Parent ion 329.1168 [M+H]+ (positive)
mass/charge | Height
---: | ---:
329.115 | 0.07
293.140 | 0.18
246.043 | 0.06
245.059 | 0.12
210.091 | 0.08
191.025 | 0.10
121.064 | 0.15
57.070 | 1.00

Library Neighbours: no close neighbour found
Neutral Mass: 328.1091
Candidate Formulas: C13H26FO2PS2 (-0.2 ppm), C14H20N2O5S (+0.7 ppm), C17H17ClN4O (+1.3 ppm), C11H21FN2O6S (-2.8 ppm); 35 CHNOPSFCl formulas within 5 ppm
Formula: C17H17ClN4O
Neutral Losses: ClH (hydrogen chloride) to 293.140
Diagnostic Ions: 57.070 = butyl cation
Groups: amide; benzene ring; aryl chloride
Smiles: CC(C)(C)C(=O)Nc1cc2nn(-c3ccccc3)nc2cc1Cl
Instrument: Orbitrap ID-X
Collision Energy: 45% (normalized)
